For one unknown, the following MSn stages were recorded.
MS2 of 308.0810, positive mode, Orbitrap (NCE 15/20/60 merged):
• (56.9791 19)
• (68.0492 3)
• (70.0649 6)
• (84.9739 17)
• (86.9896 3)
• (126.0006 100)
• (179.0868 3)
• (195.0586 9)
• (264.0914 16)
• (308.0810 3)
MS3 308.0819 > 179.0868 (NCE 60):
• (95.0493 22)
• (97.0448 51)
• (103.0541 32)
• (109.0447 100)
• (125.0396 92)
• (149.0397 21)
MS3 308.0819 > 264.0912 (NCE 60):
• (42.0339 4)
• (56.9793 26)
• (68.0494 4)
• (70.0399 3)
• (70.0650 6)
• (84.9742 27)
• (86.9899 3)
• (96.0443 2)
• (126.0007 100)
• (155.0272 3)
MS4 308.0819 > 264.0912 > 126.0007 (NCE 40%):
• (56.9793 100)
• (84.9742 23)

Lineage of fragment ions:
C12H14N5O3S+ -(CO2)-> C11H14N5OS+ -(C6H10N4)-> C5H4NOS+
1. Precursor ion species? [M+H]+
2. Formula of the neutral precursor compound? C12H13N5O3S
3. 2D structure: C(=O)(c1csnc1C)N1CCC(n2cc(C(=O)O)nn2)C1
